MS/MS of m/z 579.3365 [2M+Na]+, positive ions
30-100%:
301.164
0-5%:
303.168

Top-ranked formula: C14H22N4O2. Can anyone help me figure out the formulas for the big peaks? 301.164 C14H22N4NaO2+. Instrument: Bruker timsTOF Pro 2. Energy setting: 20 eV. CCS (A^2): 236.0.
